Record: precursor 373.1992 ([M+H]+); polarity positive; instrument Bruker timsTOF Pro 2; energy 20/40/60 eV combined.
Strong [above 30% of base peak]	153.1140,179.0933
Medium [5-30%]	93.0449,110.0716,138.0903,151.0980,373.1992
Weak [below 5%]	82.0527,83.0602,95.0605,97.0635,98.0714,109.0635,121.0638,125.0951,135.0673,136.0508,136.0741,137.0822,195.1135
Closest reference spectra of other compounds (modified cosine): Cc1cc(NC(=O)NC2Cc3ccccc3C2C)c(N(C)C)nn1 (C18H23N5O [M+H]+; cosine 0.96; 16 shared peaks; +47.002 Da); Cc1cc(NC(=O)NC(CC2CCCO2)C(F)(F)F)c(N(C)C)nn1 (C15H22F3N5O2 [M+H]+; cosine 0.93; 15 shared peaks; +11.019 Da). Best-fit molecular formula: C18H24N6O3. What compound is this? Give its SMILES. COc1ccc(C2OCCC2NC(=O)Nc2cc(C)nnc2N(C)C)cn1. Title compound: rac-1-[3-(dimethylamino)-6-methylpyridazin-4-yl]-3-[(2R,3S)-2-(6-methoxypyridin-3-yl)oxolan-3-yl]urea.
